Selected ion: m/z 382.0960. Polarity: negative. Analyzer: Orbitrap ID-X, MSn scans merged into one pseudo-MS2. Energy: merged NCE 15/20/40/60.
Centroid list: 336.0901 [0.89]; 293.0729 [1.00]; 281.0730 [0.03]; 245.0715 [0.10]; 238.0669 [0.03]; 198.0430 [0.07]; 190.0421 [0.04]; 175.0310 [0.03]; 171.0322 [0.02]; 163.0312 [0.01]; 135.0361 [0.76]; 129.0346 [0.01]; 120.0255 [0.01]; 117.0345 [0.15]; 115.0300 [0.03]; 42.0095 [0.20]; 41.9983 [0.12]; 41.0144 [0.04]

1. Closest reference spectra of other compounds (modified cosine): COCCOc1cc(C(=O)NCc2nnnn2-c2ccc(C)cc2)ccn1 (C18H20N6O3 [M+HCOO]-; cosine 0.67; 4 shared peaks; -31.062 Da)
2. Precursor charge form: [M+HCOO]-
3. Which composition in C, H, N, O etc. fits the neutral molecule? C17H12FN5O2
4. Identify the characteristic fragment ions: 41.9983 = cyanate
5. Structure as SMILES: O=C(NCc1nnnn1-c1ccc(F)cc1)c1cc2ccccc2o1
